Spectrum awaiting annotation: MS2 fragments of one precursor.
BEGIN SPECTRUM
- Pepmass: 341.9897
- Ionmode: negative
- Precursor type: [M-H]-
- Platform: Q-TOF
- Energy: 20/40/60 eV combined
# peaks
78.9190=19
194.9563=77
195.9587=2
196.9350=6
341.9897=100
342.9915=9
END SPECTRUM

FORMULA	C15H10BrN3O2
NAME	N-(4-bromopyridin-2-yl)-3-phenyl-1,2-oxazole-5-carboxamide
SMILES	O=C(Nc1cc(Br)ccn1)c1cc(-c2ccccc2)no1
